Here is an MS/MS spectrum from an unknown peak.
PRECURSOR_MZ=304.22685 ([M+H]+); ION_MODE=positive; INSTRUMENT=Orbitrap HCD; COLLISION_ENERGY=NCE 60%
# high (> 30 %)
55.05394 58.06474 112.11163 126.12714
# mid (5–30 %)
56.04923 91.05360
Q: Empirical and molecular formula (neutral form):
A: C19H29NO2
Q: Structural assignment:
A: C=CCc1ccccc1OCC(O)CN1C(C)CCCC1C
